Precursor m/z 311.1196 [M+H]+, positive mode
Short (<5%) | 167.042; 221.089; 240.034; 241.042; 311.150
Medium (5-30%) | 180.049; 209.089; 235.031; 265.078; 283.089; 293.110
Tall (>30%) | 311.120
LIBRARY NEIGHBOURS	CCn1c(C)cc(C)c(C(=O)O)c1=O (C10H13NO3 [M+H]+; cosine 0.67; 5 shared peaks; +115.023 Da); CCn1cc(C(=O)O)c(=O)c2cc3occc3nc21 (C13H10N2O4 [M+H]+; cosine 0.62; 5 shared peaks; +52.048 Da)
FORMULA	C15H16F2N2O3
NEUTRAL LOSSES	H2O (water) to 293.110, C2H4 (ethylene) to 283.089
SMILES	CCCNc1c(F)cc2c(=O)c(C(=O)O)cn(CC)c2c1F
INSTRUMENT	Orbitrap ID-X
COLLISION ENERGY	NCE 15/20/45/60 merged
